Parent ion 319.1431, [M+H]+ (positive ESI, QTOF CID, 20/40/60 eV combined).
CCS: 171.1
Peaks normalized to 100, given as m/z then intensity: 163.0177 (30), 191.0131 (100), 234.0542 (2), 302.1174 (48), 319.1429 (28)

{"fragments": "302.1174 C15H16F4NO+; 191.0131 C8H3F4O+", "formula": "C15H18F4N2O", "smiles": "CC(N)C1CCCN(C(=O)c2cc(C(F)(F)F)ccc2F)C1"}
